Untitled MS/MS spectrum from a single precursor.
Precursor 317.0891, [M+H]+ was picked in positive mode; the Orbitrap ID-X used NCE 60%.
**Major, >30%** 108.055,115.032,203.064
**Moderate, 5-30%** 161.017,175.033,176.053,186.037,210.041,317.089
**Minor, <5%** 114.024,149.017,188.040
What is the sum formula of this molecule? C15H16N4S2
Molecular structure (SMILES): Cn1ccnc1Sc1ncnc2sc3c(c12)CCCCC3
Name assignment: 4-[(1-methyl-1H-imidazol-2-yl)sulfanyl]-6,7,8,9-tetrahydro-5H-cyclohepta[4,5]thieno[2,3-d]pyrimidine
